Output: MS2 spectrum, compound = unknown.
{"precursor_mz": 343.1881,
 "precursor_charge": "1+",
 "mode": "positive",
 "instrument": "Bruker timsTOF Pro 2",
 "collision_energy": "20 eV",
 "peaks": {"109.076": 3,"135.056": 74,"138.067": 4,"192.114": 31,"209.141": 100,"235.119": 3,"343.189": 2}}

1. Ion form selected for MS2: [M+H]+
2. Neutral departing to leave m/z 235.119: C6H8N2
3. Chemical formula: C17H22N6O2
4. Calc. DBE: 10
5. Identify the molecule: 1-[1-(4-methyl-3-oxo-3,4-dihydropyrazin-2-yl)piperidin-4-yl]-3-(2-methylpyridin-4-yl)urea
6. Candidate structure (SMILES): Cc1cc(NC(=O)NC2CCN(c3nccn(C)c3=O)CC2)ccn1
